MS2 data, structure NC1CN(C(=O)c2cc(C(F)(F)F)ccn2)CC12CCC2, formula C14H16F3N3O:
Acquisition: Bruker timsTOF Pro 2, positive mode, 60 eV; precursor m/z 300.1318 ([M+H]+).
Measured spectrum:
[
75.004 / 4.8%
77.039 / 21.8% C6H5+
79.054 / 15.5% C6H7+
80.050 / 4.4% C5H6N+
81.070 / 16.3% C6H9+
82.064 / 2.2% C5H8N+
91.055 / 12.9% C7H7+
93.070 / 3.0% C7H9+
94.066 / 2.3%
126.015 / 33.5% C6H2F2N+
146.022 / 100.0% C6H3F3N+
]
